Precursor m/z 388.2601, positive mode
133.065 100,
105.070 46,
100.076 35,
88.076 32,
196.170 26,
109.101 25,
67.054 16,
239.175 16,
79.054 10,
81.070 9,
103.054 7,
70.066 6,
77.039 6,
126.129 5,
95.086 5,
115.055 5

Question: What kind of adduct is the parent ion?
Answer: [M+H]+
Question: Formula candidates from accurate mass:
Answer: C22H33N3O3 (+1.6 ppm), C22H36ClF2N (+6.2 ppm), C19H37N3O3S (-7.1 ppm); 31 CHNOPSFCl formulas within 10 ppm
Question: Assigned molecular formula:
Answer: C22H33N3O3
Question: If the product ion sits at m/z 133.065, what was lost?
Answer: C13H25N3O2
Question: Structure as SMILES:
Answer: c1(O)cccc2c1CCC2NC(=O)NCC1(CN2CCOCC2)CCCCC1
Question: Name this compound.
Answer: 3-(4-hydroxy-2,3-dihydro-1H-inden-1-yl)-1-({1-[(morpholin-4-yl)methyl]cyclohexyl}methyl)urea
Question: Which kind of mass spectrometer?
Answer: Bruker timsTOF Pro 2
Question: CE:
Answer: 60 eV
Question: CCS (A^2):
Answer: 193.4
